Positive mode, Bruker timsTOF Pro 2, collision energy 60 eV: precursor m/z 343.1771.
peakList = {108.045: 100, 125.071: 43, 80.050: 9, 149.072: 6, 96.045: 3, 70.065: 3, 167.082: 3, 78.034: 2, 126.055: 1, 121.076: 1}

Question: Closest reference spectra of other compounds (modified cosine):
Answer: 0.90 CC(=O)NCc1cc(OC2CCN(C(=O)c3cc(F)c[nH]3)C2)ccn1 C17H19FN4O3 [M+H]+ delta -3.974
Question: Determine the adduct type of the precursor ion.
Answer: [M+H]+
Question: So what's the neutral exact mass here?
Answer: 342.1692
Question: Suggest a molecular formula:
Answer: C18H22N4O3
Question: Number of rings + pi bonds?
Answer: 10
Question: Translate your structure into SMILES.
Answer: c1(C(=O)N2CCC(Oc3ccnc(CNC(C)=O)c3)C2)[nH]ccc1C
Question: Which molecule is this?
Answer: N-[(4-{[1-(3-methyl-1H-pyrrole-2-carbonyl)pyrrolidin-3-yl]oxy}pyridin-2-yl)methyl]acetamide
